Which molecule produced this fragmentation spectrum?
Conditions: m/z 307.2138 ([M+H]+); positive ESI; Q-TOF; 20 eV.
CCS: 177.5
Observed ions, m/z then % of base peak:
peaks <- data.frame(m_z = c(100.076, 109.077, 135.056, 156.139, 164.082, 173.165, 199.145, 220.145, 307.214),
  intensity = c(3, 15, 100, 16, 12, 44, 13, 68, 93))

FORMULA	C16H26N4O2
SMILES	O1CCN(C(CNC(=O)Nc2ccnc(C)c2)C(C)C)CC1
